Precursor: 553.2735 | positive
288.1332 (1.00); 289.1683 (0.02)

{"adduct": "[2M+Na]+", "formula": "C13H19N3O3", "instrument": "Bruker timsTOF Pro 2", "collision_energy": "40 eV", "ccs": "228.2"}
